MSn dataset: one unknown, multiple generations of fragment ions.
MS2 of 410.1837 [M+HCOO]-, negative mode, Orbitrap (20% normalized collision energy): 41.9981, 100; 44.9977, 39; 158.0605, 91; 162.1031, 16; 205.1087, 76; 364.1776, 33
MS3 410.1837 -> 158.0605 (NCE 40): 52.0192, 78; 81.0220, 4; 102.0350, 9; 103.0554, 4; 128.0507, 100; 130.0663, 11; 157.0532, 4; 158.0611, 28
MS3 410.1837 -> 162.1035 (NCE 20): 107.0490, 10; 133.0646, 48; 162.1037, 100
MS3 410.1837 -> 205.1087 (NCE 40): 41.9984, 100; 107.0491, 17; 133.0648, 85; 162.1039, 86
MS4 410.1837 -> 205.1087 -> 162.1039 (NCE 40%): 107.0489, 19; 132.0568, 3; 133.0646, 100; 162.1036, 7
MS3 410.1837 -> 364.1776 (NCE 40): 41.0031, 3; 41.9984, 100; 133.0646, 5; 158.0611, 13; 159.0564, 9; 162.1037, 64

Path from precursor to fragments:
C21H24N5O4- -(C11H16N4O3)-> C10H8NO-
C21H24N5O4- -(C12H12N2O4)-> C9H12N3-
C21H24N5O4- -(C11H11NO3)-> C10H13N4O- -(CHNO)-> C9H12N3-
C21H24N5O4- -(CH2O2)-> C20H22N5O2-
1. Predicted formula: C20H23N5O2
2. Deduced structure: O=C(Nc1ccc(N2CCCC2)nc1)NC1CC(=O)N(c2ccccc2)C1
